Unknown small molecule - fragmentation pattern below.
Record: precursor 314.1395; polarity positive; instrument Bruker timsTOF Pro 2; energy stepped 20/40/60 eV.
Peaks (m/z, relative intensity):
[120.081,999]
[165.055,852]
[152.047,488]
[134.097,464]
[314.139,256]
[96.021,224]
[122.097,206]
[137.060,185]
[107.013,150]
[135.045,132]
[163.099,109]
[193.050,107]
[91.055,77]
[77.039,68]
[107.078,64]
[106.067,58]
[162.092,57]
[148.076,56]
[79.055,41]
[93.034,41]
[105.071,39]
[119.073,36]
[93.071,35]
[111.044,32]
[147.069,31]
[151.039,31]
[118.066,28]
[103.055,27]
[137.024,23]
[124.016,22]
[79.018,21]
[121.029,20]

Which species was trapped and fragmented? [M+H]+. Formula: C18H19NO4. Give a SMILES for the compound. Cc1ccc(NC(=O)COc2ccc3c(c2)OCCO3)c(C)c1.
